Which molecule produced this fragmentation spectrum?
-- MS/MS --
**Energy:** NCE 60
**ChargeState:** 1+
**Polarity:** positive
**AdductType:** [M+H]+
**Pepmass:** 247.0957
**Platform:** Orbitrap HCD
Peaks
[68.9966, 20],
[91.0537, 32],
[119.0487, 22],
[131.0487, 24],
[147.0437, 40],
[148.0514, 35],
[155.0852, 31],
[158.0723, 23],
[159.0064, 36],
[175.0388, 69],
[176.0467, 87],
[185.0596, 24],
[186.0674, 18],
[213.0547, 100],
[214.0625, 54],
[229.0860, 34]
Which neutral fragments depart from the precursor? H2O (water) to 229.0860
Based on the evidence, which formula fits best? C14H14O4
functional_groups: alcohol, benzene ring
Give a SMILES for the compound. c1(=O)ccc2cc3c(cc2o1)OC(C)(C)C(O)C3
Identified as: Decursinol, (-)-
Typical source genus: Angelica
